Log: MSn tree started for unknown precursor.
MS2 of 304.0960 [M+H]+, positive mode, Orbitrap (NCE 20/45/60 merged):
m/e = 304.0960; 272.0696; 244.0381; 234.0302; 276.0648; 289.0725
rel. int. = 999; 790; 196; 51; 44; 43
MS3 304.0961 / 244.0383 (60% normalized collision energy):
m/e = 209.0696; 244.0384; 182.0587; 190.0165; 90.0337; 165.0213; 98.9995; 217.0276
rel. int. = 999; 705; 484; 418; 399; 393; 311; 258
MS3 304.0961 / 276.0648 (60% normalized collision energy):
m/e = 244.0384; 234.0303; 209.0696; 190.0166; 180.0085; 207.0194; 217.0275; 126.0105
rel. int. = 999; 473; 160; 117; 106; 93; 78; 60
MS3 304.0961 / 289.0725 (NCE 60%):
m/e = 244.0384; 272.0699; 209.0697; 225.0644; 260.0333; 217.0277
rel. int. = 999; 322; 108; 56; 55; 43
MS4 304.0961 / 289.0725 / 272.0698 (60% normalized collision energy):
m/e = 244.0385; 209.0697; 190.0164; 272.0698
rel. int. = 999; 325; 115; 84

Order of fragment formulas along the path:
C14H15ClN5O+, minus C3H8O gives C11H7ClN5+
C14H15ClN5O+, minus C2H4 gives C12H11ClN5O+
C14H15ClN5O+, minus CH3 gives C13H12ClN5O+, minus HO gives C13H11ClN5+
{"formula": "C14H14ClN5O", "smiles": "CCn1cnc2c(Nc3cc(Cl)ccc3OC)ncnc21"}
